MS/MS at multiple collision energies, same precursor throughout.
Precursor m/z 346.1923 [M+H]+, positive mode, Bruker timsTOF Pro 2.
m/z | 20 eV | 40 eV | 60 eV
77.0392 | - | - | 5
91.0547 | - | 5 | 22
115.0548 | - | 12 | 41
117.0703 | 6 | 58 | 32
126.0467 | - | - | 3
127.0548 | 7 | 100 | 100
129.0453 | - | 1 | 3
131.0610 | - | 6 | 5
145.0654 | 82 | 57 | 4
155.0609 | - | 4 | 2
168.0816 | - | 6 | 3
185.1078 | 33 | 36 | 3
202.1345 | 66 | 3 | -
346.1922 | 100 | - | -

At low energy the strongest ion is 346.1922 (C22H24N3O+), but at high energy 127.0548 (C10H7+) outgrows it.
Annotate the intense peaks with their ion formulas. 202.1345 C12H16N3+, 185.1078 C12H13N2+, 145.0654 C10H9O+, 127.0548 C10H7+, 117.0703 C9H9+, 115.0548 C9H7+, 91.0547 C7H7+. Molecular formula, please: C22H23N3O. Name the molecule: N-[1-(2-cyanophenyl)piperidin-4-yl]-2-phenylcyclopropane-1-carboxamide. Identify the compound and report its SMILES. N#Cc1ccccc1N1CCC(NC(=O)C2CC2c2ccccc2)CC1.
